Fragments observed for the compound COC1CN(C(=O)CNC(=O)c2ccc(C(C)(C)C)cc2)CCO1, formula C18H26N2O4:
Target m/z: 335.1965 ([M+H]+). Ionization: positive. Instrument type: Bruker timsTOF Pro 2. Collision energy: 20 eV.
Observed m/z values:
<productMz>86.0609 118.0870 161.0969 190.1233 218.1186 303.1707 335.1969</productMz>
<int>5 7 33 4 100 11 4</int>
<assignment>"C4H8NO+" "C5H12NO2+" "C11H13O+" "C12H16NO+" "C13H16NO2+" "C17H23N2O3+" "C18H27N2O4+"</assignment>
CCS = 269.4
